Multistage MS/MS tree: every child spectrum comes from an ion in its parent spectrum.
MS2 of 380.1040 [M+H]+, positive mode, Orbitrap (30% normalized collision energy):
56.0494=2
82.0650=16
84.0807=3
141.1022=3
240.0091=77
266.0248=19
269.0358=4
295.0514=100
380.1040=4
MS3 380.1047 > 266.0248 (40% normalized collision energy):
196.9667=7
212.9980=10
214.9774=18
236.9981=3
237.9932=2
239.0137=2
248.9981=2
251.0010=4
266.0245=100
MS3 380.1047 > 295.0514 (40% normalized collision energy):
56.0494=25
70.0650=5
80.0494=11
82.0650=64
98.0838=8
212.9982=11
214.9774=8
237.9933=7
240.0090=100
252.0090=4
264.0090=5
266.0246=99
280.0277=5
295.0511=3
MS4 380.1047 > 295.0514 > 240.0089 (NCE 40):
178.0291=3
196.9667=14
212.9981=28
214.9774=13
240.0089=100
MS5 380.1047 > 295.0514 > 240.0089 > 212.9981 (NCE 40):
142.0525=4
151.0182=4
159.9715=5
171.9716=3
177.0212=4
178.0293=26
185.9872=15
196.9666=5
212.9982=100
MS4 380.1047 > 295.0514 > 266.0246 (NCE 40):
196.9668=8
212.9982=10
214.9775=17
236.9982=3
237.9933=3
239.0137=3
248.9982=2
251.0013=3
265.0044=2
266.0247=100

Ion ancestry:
C17H20Cl2N5O+ -(C5H10N2O)-> C12H10Cl2N3+
C17H20Cl2N5O+ -(C4H7NO)-> C13H13Cl2N4+ -(C3H5N)-> C10H8Cl2N3+ -(CHN)-> C9H7Cl2N2+
C17H20Cl2N5O+ -(C4H7NO)-> C13H13Cl2N4+ -(CH3N)-> C12H10Cl2N3+
Question: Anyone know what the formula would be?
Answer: C17H19Cl2N5O
Question: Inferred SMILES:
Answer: n1cc(N2CCN(CC(=O)NC3CC3)CC2)nc2cc(Cl)c(Cl)cc12
